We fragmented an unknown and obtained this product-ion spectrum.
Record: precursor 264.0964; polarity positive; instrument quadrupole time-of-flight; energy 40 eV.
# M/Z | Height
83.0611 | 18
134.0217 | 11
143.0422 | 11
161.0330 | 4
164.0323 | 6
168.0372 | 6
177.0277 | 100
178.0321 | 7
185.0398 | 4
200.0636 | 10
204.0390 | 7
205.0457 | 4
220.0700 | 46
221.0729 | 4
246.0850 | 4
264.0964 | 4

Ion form [M+H]+; neutral M computed as 264.0964 - 1.0073 = 263.0891.
Mass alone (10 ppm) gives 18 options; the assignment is C10H12F3N3O2, error +3.7 ppm, RDBE 5.
Consistent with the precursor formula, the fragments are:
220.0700 C8H9F3N3O+, loss of C2H4O
204.0390 C7H5F3N3O+, loss of C3H8O
200.0636 C8H8F2N3O+, loss of C2H5FO
177.0277 C6H4F3N2O+, loss of morpholine (C4H9NO)
168.0372 C7H4F2N3+, loss of C3H9FO2
161.0330 C6H4F3N2+, loss of C4H9NO2
83.0611 C4H7N2+, loss of C6H6F3NO2
Taken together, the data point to COc1cc(C(F)(F)F)nc(N2CCOCC2)n1 (C10H12F3N3O2).
